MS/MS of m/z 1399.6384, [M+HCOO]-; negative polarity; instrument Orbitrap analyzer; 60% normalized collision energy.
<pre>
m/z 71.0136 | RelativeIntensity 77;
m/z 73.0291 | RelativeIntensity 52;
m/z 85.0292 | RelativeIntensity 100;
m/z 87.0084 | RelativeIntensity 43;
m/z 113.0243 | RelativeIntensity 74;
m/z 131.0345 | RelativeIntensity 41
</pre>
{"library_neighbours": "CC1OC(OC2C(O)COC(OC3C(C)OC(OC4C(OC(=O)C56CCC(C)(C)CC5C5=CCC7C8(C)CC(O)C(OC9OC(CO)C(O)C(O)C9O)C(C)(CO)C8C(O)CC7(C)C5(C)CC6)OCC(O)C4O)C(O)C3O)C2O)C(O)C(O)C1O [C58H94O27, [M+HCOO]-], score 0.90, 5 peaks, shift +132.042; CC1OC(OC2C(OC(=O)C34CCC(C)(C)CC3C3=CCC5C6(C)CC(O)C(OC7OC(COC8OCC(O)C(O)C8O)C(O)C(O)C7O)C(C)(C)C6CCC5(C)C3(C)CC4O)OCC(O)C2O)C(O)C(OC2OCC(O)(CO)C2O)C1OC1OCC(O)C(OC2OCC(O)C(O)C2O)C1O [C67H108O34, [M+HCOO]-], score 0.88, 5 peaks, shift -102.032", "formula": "C63H102O31", "precursor_ion": "C64H103O33-", "fragments": "113.0243 C5H5O3-; 85.0292 C4H5O2-; 71.0136 C3H3O2-", "class": "Prenol lipids / Terpene glycosides", "name": "Mi-saponin B", "smiles": "CC1OC(OC2C(O)COC(OC3C(C)OC(OC4C(OC(=O)C56CCC(C)(C)CC5C5=CCC7C8(C)CC(O)C(OC9OC(CO)C(O)C(O)C9O)C(C)(CO)C8C(O)CC7(C)C5(C)CC6)OCC(O)C4O)C(O)C3OC3OCC(O)(CO)C3O)C2O)C(O)C(O)C1O"}
